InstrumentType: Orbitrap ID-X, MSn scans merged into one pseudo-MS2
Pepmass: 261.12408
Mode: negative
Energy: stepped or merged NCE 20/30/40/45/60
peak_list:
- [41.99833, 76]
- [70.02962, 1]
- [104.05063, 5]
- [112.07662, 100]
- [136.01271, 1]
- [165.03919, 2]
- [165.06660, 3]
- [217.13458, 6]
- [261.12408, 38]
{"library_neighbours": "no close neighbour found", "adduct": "[M-H]-", "formula": "C14H18N2O3", "fragments": "217.13458 C13H17N2O-, 112.07662 C6H10NO-, 41.99833 CNO-", "smiles": "C(=O)(O)CC(NC(=O)C1CCCC1)c1ccccn1"}
